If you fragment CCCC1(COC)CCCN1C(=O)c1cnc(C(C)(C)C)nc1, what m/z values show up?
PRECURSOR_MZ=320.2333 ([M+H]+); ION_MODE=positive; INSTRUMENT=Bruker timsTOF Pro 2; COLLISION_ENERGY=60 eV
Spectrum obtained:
mzs: [94.0657,121.0764,84.0812,135.0921,108.0812,111.0920,122.0693,136.0994,82.0294,163.0873,120.0686,118.0653,85.0654,91.0547,112.1126,81.0453]
intensities: [100,100,99,97,91,85,80,77,76,65,63,44,42,40,40,38]
annotation: ["C6H8N+","C7H9N2+","C5H10N+","C8H11N2+","C7H10N+",null,null,"C8H12N2+","C4H4NO+","C9H11N2O+","C7H8N2+","C8H8N+","C5H9O+","C7H7+","C7H14N+","C4H5N2+"]
